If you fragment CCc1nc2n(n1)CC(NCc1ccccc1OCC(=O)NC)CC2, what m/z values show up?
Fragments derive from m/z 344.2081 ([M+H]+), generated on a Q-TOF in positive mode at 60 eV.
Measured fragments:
>30%: 91.055 [C7H7+], 107.050 [C7H7O+]
5-30%: 77.039 [C6H5+], 79.055 [C6H7+], 121.066 [C8H9O+], 124.088 [C6H10N3+], 134.061 [C8H8NO+], 150.104 [C8H12N3+]
